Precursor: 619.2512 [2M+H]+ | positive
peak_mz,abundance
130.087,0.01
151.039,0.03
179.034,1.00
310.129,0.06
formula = C15H19NO6
rdbe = 7
smiles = COC1CN(C(=O)c2cccc(OCC(=O)O)c2)CC1OC
instrument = Bruker timsTOF Pro 2
collision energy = 60 eV
ccs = 234.2
